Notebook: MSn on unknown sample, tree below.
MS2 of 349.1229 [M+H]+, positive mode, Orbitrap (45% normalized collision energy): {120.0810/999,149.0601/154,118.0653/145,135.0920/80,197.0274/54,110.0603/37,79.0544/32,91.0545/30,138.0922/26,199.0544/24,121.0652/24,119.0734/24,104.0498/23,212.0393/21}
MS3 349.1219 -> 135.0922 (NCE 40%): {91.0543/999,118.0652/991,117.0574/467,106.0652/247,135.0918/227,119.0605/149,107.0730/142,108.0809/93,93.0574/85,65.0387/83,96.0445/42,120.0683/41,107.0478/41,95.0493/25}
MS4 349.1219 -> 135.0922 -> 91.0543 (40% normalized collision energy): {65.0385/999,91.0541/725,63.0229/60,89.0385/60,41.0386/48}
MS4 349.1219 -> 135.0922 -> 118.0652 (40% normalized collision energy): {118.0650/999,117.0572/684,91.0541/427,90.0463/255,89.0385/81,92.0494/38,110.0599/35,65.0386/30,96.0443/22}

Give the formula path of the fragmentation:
C17H21N2O4S+ -(C9H10O4S)-> C8H11N2+ -(CH4N2)-> C7H7+
C17H21N2O4S+ -(C9H10O4S)-> C8H11N2+ -(H3N)-> C8H8N+
So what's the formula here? C17H20N2O4S. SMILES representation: CCc1cccnc1CNS(=O)(=O)c1cc(C(=O)O)cc(C)c1C.
